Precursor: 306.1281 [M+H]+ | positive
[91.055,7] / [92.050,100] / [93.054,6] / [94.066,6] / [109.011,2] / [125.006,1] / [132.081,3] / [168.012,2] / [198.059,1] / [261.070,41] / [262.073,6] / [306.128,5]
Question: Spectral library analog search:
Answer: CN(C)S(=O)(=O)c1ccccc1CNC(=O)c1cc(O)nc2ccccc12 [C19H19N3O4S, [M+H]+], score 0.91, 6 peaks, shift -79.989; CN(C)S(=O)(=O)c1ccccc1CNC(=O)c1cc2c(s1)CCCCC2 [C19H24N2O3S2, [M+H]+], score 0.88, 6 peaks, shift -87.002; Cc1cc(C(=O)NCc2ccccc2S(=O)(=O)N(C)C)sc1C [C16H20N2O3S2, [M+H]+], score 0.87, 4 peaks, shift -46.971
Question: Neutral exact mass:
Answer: 305.1198
Question: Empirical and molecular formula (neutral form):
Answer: C15H19N3O2S
Question: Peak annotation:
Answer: 261.070 C13H13N2O2S+; 92.050 C6H6N+; 91.055 C7H7+
Question: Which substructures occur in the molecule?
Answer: secondary amine; sulfonamide; benzene ring; pyridine
Question: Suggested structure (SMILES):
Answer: c1ncccc1CNCc1ccccc1S(=O)(=O)N(C)C
Question: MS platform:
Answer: Bruker timsTOF Pro 2
Question: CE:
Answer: stepped 20/40/60 eV
